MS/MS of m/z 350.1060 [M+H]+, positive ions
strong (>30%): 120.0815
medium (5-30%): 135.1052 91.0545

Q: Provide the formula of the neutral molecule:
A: C17H19NO5S
Q: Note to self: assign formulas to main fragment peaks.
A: 135.1052 C9H13N+, 120.0815 C8H10N+, 91.0545 C7H7+
Q: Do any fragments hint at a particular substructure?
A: 91.0545 = benzyl/tropylium
Q: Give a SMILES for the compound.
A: CCc1ccccc1N(C)S(=O)(=O)c1ccc(OCC(=O)O)cc1
Q: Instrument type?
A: Bruker timsTOF Pro 2
Q: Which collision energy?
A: 60 eV
Q: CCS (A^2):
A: 172.5
